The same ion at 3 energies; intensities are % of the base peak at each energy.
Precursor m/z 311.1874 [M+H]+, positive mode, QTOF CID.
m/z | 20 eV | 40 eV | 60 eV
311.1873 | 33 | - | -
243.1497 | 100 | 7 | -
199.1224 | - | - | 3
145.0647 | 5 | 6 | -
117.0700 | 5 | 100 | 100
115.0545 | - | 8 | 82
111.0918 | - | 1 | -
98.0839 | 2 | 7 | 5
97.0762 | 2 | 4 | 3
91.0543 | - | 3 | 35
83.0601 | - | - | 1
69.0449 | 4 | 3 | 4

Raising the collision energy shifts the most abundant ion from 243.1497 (C15H19N2O+) to 117.0700 (C9H9+).
{"formula": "C18H22N4O", "smiles": "CN1CCN(C(=O)C2(c3ccccc3)CC2)CC1c1ncc[nH]1", "name": "2-(1H-imidazol-2-yl)-1-methyl-4-(1-phenylcyclopropanecarbonyl)piperazine"}
